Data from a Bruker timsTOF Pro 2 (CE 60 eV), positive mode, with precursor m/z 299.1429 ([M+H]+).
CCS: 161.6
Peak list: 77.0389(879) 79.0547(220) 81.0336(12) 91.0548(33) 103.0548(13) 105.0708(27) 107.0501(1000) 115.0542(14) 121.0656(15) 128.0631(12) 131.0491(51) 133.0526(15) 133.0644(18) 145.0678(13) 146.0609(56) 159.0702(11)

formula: C14H22N2O3S
smiles: CCN(C)S(=O)(=O)N(Cc1cccc(O)c1)CC1CC1
